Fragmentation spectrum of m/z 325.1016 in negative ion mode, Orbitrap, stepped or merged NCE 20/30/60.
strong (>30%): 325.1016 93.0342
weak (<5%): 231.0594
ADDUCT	[M-H]-
NEUTRAL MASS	326.1089
FORMULA	C18H18N2O2S
RDBE	11
SMILES	N#Cc1c(NC(=O)CCOc2ccccc2)sc2c1CCCC2
